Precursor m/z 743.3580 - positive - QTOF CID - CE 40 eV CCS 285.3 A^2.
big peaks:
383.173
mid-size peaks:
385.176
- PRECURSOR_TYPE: [2M+Na]+
- What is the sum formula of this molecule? C23H24N2O2
- formula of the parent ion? C46H48N4NaO4+
